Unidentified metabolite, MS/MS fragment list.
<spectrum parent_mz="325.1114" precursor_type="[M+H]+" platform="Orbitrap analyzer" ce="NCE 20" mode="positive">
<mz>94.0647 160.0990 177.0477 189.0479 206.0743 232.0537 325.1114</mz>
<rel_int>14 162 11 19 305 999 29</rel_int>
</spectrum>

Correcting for [M+H]+, the parent compound comes out at 325.1114 - 1.0073 = 324.1041 Da.
Formula: C17H16N4OS, -1.1 ppm, RDBE 12 (one of 32 candidates at 5 ppm).
Assign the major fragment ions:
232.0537 C11H10N3OS+, loss of C6H7N
206.0743 C10H12N3S+, loss of C7H5NO
Verdict: N-phenyl-N'-{2-[2-(2-pyridinyl)-1,3-thiazol-4-yl]ethyl}urea, formula C17H16N4OS, SMILES n1ccccc1-c1nc(CCNC(=O)Nc2ccccc2)cs1.
